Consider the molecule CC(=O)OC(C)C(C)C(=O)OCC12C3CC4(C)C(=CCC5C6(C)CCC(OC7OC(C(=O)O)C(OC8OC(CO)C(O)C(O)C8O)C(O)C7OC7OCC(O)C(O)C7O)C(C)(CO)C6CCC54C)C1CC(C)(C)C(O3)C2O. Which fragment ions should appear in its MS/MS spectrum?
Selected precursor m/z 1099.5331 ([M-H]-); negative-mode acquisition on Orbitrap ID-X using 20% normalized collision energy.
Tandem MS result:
strong (>30%): 59.0134 [C2H3O2-] 89.0237 139.0029 179.0553 [C6H11O6-]
